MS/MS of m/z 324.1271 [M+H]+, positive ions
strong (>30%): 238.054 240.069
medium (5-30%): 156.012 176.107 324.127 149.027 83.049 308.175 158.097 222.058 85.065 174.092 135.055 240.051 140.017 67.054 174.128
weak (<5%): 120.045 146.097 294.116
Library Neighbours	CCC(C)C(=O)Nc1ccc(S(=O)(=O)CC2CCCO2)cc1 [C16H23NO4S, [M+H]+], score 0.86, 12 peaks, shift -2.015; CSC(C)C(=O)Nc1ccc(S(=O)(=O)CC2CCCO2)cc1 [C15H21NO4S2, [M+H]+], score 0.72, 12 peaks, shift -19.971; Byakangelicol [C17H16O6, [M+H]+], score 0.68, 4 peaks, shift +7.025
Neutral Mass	323.1191
Candidate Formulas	C15H19FN3O2P (-0.2 ppm), C16H21NO4S (+2.1 ppm), C12H21NO9 (-5.6 ppm); 45 CHNOPSFCl formulas within 10 ppm
Formula	C16H21NO4S
Fragments	240.069 C11H14NO3S+; 238.054 C11H12NO3S+; 156.012 C6H6NO2S+
Rdbe	7
Smiles	CC1CC1C(=O)Nc1ccc(S(=O)(=O)CC2CCCO2)cc1
Instrument	Bruker timsTOF Pro 2
Collision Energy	20 eV
Ccs	181.3
